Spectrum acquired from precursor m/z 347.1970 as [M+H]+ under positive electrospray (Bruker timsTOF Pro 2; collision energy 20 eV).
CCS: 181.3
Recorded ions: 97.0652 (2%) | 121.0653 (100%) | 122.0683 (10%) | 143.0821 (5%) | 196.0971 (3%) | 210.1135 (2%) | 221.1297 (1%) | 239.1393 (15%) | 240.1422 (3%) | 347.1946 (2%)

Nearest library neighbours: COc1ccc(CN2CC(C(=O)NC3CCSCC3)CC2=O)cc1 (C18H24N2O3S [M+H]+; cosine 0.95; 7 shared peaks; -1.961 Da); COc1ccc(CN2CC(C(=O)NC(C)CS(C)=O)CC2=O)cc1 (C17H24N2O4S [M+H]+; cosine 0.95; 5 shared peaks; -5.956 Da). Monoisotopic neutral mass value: 346.1893. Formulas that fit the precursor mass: C11H28ClFN6O3 (+0.5 ppm), C19H26N2O4 (+1.3 ppm), C9H25ClF2N10 (-6.6 ppm), C19H27ClN4 (-7.8 ppm), C11H27FN4O7 (+9.7 ppm); 39 CHNOPSFCl formulas within 10 ppm. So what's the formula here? C19H26N2O4. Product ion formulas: 239.1393 C12H19N2O3+; 143.0821 C6H11N2O2+; 121.0653 C8H9O+. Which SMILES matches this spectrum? COc1ccc(CN2CC(C(=O)NCCC3CCCO3)CC2=O)cc1. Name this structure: 1-[(4-methoxyphenyl)methyl]-5-oxo-N-[2-(oxolan-2-yl)ethyl]pyrrolidine-3-carboxamide.
